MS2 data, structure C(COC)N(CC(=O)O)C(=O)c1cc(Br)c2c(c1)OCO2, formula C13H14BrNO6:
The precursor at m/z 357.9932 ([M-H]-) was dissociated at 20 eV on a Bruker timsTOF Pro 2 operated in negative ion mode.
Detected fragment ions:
Dominant, 30-100%: [78.918 [Br-] / 357.992 [C13H13BrNO6-]]
Intermediate, 5-30%: [172.040 [C10H6NO2-] / 174.055 [C10H8NO2-] / 194.946 [C8H4BrO-] / 224.956 / 253.982 [C10H9BrNO2-] / 281.976 [C11H9BrNO3-]]
Minor, 0-5%: [202.051 [C11H8NO3-] / 204.066 [C11H10NO3-] / 283.992 [C11H11BrNO3-] / 339.981 [C13H11BrNO5-]]
Collision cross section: 240.9
